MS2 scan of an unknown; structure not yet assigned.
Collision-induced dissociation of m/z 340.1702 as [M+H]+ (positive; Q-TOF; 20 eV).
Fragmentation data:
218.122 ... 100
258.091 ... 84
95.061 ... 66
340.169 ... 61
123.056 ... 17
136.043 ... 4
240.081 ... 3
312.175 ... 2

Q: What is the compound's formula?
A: C16H25N3O3S
Q: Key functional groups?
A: amide; sulfone; pyrazole
Q: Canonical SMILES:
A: Cn1ccc(CC(=O)N(C2CCCCC2)C2CCS(=O)(=O)C2)n1
